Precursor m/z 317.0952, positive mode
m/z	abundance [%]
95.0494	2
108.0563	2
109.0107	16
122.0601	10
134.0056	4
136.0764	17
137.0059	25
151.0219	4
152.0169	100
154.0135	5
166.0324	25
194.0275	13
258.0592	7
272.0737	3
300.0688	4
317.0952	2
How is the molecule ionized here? [M+H]+. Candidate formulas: C16H16N2O3S (-0.8 ppm), C11H17ClN6OS (+1.9 ppm), C12H15F2N4O2P (-6.8 ppm); 65 CHNOPSFCl formulas within 10 ppm. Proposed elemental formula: C16H16N2O3S. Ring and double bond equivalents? 10. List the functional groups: amide; methoxy; thioether; benzene ring. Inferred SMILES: COc1ccc(NC(=O)c2ccccc2SCC(N)=O)cc1. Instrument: Bruker timsTOF Pro 2. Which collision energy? stepped 20/40/60 eV. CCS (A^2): 174.5.
